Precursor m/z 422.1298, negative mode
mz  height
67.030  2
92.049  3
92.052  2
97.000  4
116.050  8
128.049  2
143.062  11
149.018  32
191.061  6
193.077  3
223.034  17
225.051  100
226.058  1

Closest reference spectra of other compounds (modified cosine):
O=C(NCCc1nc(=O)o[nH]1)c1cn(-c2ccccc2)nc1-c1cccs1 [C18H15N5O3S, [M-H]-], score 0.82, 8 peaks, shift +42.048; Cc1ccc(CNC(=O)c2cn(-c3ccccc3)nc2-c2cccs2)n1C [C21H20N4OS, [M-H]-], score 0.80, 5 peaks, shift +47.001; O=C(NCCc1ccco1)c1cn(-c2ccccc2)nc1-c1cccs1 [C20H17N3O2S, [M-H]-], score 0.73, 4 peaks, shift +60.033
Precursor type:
[M+HCOO]-
Neutral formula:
C20H19N5OS
Total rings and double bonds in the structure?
14
Connectivity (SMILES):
O=C(NCCCn1ccnc1)c1cn(-c2ccccc2)nc1-c1cccs1
MS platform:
Bruker timsTOF Pro 2
Which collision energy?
60 eV
CCS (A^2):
206.0
